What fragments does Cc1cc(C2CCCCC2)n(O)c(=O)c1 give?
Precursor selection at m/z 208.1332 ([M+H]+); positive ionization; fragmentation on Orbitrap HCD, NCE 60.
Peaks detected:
53.038:100[C4H5+] 55.054:82[C4H7+] 67.054:11[C5H7+] 79.054:30 80.049:29[C5H6N+] 81.070:21[C6H9+] 91.054:18 94.065:34[C6H8N+] 95.049:13 118.065:14[C8H8N+] 120.081:8[C8H10N+] 123.068:17[C7H9NO+] 136.076:99[C8H10NO+] 147.068:16[C9H9NO+] 148.076:13[C9H10NO+] 162.091:37[C10H12NO+]
